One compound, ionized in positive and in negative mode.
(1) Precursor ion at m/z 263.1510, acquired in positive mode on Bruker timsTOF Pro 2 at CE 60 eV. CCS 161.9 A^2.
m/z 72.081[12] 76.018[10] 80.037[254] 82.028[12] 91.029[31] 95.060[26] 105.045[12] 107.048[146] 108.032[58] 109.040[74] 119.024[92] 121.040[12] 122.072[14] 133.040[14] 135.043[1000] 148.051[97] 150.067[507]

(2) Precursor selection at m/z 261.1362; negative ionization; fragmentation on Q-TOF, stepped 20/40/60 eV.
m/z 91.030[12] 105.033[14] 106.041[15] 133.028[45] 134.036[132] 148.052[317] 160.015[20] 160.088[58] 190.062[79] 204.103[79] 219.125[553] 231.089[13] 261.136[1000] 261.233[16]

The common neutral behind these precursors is 262.1437 from 263.1510 as [M+H]+, 262.1435 from 261.1362 as [M-H]-.
{"formula": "C13H18N4O2", "fragments": "from the [M-H]- precursor, 219.125 C11H15N4O-, 190.062 C9H8N3O2-, 160.088 C9H10N3-, 148.052 C7H6N3O-, 134.036 C6H4N3O-", "smiles": "CC(=O)N(C)c1ccc(NC(=O)N2CCCC2)cn1"}
